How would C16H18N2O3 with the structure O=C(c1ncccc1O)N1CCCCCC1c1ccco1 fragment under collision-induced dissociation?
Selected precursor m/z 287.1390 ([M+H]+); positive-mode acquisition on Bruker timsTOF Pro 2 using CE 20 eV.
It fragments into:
81.0339|21
84.0811|16
121.1017|14
122.0245|21
131.0862|7
139.0512|27
149.0970|95
151.0510|21
166.1233|17
205.0980|100
269.1285|6
287.1397|31
Collision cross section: 161.1
